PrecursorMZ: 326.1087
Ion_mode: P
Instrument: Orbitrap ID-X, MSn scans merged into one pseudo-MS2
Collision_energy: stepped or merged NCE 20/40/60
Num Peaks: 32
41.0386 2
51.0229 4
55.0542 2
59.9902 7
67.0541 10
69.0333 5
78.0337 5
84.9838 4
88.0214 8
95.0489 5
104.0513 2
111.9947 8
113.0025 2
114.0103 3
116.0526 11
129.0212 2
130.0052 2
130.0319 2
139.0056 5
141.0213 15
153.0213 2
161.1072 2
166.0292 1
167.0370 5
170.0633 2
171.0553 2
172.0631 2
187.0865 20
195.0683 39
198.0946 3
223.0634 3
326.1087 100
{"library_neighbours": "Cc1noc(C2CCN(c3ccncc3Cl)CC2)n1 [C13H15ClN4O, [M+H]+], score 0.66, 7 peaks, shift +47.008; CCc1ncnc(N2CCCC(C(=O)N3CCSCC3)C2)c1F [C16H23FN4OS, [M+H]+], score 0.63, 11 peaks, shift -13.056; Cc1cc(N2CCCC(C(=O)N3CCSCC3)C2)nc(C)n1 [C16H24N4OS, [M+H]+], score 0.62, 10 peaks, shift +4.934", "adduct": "[M+H]+", "candidate_formulas": "C8H19F3N3O5P (-0.1 ppm), C15H20ClN3OS (-0.4 ppm), C11H10F3N9 (+0.9 ppm); 27 CHNOPSFCl formulas within 5 ppm", "formula": "C15H20ClN3OS", "smiles": "O=C(C1CCCN(c2ccncc2Cl)C1)N1CCSCC1"}
